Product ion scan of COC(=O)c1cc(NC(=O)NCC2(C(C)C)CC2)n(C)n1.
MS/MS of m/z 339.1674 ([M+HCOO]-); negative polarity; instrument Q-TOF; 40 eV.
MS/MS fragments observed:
strong (>30%): 154.062 [C6H8N3O2-]
medium (5-30%): 139.037 155.071
